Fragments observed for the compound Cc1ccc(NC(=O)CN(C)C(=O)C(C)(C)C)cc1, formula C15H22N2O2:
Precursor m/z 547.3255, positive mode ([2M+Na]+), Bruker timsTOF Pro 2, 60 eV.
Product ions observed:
**> 30 %** 285.158
**5–30 %** 118.066 / 125.057 / 174.128 / 174.134
**≤ 5 %** 140.047
